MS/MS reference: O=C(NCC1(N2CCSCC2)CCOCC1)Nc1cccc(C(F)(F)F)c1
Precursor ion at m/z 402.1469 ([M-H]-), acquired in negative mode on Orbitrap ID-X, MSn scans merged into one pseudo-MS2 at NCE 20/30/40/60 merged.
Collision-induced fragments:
#Mass,rel. int.,assignment
402.1459,0.033,C18H23F3N3O2S-
160.0377,1.000,C7H5F3N-
140.0318,0.028,C7H4F2N-
120.0256,0.189,C7H3FN-
100.0193,0.065,C7H2N-
74.0036,0.028,
68.9957,0.036,CF3-
50.0035,0.025,
